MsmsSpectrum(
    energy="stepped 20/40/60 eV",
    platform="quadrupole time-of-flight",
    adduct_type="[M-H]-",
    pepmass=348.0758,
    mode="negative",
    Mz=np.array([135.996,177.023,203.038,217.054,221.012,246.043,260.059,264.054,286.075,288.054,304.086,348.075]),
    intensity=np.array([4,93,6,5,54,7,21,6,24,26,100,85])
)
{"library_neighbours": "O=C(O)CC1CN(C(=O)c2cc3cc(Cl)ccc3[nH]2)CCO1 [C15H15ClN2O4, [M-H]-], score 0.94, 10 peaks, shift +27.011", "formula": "C16H16ClN3O4", "neutral_losses": "CO2 (carbon dioxide) to 304.086, C2H4O2 (acetic acid) to 288.054", "smiles": "O=C(O)CC1CN(C(=O)c2cc(-c3ccc(Cl)cc3)n[nH]2)CCO1"}
